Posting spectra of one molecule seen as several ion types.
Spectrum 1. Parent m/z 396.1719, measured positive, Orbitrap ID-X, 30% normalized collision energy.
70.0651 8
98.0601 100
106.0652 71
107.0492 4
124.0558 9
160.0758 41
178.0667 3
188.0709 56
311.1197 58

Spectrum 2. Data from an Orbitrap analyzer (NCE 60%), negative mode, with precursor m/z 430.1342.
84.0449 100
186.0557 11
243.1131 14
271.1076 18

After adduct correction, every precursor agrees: 395.1646 from 396.1719 as [M+H]+, 395.1648 from 430.1342 as [M+Cl]-.
Which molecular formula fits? C22H22FN3O3. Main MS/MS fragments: from the [M+H]+ precursor, 311.1197 C18H16FN2O2+; 188.0709 C11H10NO2+; 160.0758 C10H10NO+; 106.0652 C7H8N+; 98.0601 C5H8NO+. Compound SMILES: O=C(Nc1ccc(CN2CCCC2=O)cc1)C1CC(=O)N(c2ccccc2F)C1.
